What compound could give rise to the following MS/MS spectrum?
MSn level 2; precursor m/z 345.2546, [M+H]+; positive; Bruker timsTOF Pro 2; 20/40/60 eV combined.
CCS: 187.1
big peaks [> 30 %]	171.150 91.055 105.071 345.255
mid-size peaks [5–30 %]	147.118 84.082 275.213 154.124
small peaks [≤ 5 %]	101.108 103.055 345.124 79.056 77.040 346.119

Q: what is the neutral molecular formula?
C21H32N2O2
Compound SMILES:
CCC(C)C(C(=O)NC1CCN(C(=O)C(C)C)CC1)c1ccccc1
